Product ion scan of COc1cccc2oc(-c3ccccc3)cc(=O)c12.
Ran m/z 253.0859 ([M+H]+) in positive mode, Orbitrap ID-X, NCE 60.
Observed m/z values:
Large [over 30%]:
108.0207; 136.0157; 210.0681 [C14H10O2+]; 237.0553 [C15H9O3+]; 238.0630 [C15H10O3+]
Medium [5 to 30%]:
105.0336
Small [up to 5%]:
153.0702; 154.0781; 181.0652; 253.0864 [C16H13O3+]
